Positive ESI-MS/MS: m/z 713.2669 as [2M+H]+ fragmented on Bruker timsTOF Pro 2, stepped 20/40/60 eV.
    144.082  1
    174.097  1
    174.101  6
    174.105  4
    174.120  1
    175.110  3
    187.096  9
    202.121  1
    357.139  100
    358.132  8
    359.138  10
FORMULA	C18H20N4O2S
FRAGMENTS	174.101 C10H12N3+
GROUPS	sulfonamide; benzene ring
SMILES	CC(c1ccc(-n2cncn2)cc1)N(C)S(=O)(=O)Cc1ccccc1
